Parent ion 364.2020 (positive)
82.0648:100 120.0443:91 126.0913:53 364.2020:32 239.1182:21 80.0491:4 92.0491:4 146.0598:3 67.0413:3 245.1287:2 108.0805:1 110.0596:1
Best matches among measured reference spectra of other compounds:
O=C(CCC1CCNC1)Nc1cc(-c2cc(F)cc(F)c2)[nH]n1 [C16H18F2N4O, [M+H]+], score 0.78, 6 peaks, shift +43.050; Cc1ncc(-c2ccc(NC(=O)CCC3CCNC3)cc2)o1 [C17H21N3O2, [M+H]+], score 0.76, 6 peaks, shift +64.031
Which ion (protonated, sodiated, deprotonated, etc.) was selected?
[M+H]+
Write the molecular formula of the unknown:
C22H25N3O2
Assign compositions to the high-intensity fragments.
239.1182 C15H15N2O+, 146.0598 C9H8NO+, 126.0913 C7H12NO+, 120.0443 C7H6NO+, 92.0491 C6H6N+, 82.0648 C5H8N+, 80.0491 C5H6N+
Give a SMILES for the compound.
O=C(CCC1CCNC1)Nc1ccc(C(=O)N2CCc3ccccc32)cc1
MS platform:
Orbitrap ID-X
CE:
merged NCE 20/30/60
